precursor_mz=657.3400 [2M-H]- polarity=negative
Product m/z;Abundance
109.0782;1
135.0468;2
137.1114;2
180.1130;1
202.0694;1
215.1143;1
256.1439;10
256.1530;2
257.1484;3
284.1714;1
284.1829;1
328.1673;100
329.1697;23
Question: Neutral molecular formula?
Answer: C18H23N3O3
Question: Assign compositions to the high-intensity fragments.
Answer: 328.1673 C18H22N3O3-; 256.1439 C15H18N3O-
Question: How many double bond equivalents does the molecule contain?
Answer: 9
Question: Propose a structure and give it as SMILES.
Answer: CCn1cc(C(=O)NCCc2ccc(C(=O)O)cc2)c(C(C)C)n1
Question: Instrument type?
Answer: Bruker timsTOF Pro 2
Question: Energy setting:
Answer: 40 eV
Question: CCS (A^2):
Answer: 264.2
